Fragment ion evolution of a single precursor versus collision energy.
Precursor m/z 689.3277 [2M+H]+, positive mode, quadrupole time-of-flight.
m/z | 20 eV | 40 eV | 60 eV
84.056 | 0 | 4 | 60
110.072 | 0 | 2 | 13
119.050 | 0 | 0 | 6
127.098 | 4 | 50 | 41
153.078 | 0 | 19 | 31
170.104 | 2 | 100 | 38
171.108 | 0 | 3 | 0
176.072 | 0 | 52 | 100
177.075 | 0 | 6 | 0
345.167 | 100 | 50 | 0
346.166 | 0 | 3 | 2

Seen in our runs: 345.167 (C16H21N6O3+) tops the low-energy scan, 176.072 (C10H10NO2+) tops the high-energy scan.
Q: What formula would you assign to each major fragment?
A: 345.167 C16H21N6O3+, 176.072 C10H10NO2+, 170.104 C6H12N5O+, 153.078 C6H9N4O+, 127.098 C5H11N4+, 110.072 C5H8N3+, 84.056 C3H6N3+
Q: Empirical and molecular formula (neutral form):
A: C16H20N6O3
Q: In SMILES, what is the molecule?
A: CC(NC(=O)NC(C)c1nncn1C)c1ccc2c(c1)NC(=O)CO2
